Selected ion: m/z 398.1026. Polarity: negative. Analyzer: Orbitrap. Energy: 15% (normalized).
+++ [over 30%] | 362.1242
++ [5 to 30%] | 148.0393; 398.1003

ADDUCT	[M+Cl]-
NEUTRAL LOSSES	ClH (hydrogen chloride) to 362.1242
FORMULA	C19H17N5O3
SMILES	Cn1nc(-c2cccnc2)cc1CNC(=O)Cn1c(=O)oc2ccccc21
